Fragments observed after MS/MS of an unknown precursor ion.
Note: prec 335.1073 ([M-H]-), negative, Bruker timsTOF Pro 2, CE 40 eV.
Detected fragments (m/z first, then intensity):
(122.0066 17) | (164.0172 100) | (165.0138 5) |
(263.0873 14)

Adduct [M-H]- -> M = 335.1073 + 1.0073 = 336.1146 Da
Of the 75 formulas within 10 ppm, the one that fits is C16H20N2O4S (+0.6 ppm, RDBE 8).
Fragment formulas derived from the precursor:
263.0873 C13H15N2O2S-, loss of C3H4O2
164.0172 C8H6NOS-, loss of C8H13NO3
122.0066 C6H4NS-, loss of C10H15NO4
The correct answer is 3-[N-(2-methylpropyl)-1-(3-oxo-3,4-dihydro-2H-1,4-benzothiazin-6-yl)formamido]propanoic acid, C16H20N2O4S, SMILES CC(C)CN(CCC(=O)O)C(=O)c1ccc2c(c1)NC(=O)CS2.
